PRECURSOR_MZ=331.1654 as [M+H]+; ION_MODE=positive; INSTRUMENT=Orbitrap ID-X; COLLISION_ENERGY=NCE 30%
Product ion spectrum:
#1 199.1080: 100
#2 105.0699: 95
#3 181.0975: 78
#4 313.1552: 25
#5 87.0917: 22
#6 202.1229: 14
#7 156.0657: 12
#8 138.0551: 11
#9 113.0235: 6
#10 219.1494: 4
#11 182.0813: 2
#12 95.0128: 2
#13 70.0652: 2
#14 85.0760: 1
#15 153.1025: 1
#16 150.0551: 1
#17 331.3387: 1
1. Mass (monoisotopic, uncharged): 330.1580
2. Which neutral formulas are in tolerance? C18H22N2O4 (+0.5 ppm), C12H28Cl2N4O2 (-2.4 ppm), C19H18N6 (-3.5 ppm), C13H22F4N2O3 (+4.4 ppm); 23 CHNOPSFCl formulas within 5 ppm
3. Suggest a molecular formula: C18H22N2O4
4. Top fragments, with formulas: 199.1080 C9H15N2O3+; 181.0975 C9H13N2O2+; 105.0699 C8H9+
5. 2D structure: OC(=O)C1CC1C(=O)N1CCN(C(=O)Cc2ccc(C)cc2)CC1
